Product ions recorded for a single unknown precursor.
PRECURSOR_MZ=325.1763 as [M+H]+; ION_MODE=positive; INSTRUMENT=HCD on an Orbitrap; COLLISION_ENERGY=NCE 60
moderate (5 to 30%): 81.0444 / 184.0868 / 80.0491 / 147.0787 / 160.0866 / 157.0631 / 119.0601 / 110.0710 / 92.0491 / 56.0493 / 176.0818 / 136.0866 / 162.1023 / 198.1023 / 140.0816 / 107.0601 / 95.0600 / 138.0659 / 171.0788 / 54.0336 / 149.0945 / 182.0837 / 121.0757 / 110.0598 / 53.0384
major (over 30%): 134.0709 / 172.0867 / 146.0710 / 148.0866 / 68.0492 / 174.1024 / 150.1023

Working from [M+H]+: M = 325.1763 - 1.0073 = 324.1690 Da.
Even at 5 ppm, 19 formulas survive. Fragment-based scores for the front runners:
C12H20F4N6 +1.4 ppm, 39%
C17H20N6O -2.6 ppm, 100%
C9H22ClFN10 -3.5 ppm, 36%
C10H25N6O4P +4.7 ppm, 37%
The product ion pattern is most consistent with C17H20N6O (mass error -2.6 ppm, RDBE 11).
Fragment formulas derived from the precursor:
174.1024 C10H12N3+, loss of C7H9N3O
172.0867 C10H10N3+, loss of C7H11N3O
150.1023 C8H12N3+, loss of C9H9N3O
148.0866 C8H10N3+, loss of C9H11N3O
146.0710 C8H8N3+, loss of C9H13N3O
134.0709 C7H8N3+, loss of C10H13N3O
68.0492 C4H6N+, loss of C13H15N5O
Pieces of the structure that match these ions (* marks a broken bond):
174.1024 *CC(*)CNc1cc(C)ncc1C#N
172.0867 *CC(*)CNc1cc(C)ncc1C#N
150.1023 *CCC(*)c1nc(C2CC2)n[nH]1
148.0866 *CNc1cc(C)ncc1C#N
Our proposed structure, c1(C2CCC(CNc3cc(C)ncc3C#N)O2)nc(C2CC2)n[nH]1, matches the formula C17H20N6O.
